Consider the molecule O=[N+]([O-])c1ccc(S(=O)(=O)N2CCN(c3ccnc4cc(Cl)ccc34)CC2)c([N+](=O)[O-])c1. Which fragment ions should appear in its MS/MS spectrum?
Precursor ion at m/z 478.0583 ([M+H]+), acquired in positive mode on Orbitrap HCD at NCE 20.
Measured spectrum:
246.0793 <10> 478.0587 <100>
